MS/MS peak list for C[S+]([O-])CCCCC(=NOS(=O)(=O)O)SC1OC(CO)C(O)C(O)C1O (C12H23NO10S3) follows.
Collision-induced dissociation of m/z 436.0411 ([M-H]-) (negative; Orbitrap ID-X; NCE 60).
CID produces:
DOMINANT (above 30% of base peak): 74.9906 / 95.9519 / 96.9597
INTERMEDIATE (5-30%): 79.9570 / 178.0177
MINOR (below 5%): 59.0134 / 80.9647
